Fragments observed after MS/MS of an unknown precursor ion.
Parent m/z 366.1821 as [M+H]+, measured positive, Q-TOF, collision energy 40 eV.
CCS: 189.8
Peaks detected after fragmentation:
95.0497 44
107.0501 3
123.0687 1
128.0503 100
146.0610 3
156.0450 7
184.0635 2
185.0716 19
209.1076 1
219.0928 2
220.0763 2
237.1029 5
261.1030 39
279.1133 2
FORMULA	C21H23N3O3
SMILES	Cc1ccc(C(CNC(=O)c2ccc3ccccc3n2)N2CCOCC2)o1
